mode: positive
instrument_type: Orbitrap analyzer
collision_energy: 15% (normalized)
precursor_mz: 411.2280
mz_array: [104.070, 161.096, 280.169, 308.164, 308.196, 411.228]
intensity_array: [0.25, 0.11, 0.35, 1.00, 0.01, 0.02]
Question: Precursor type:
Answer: [M+H]+
Question: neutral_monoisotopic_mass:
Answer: 410.2206
Question: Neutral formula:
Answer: C24H30N2O4
Question: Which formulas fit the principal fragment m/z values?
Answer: 308.164 C20H22NO2+; 280.169 C19H22NO+; 161.096 C11H13O+; 104.070 C4H10NO2+
Question: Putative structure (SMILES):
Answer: N(C(=O)c1ccc(C(C)(C)C)cc1)C(Cc1ccccc1)C(=O)NCCC(=O)OC
